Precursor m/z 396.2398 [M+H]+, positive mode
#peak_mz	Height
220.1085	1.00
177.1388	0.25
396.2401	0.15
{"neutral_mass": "395.2321", "formula": "C22H29N5O2", "precursor_ion": "C22H30N5O2+", "smiles": "Cc1nc(N2CCOCC2)ccc1NC(=O)N1CCN(Cc2ccccc2)CC1", "instrument": "Bruker timsTOF Pro 2", "collision_energy": "20 eV", "ccs": "213.4"}
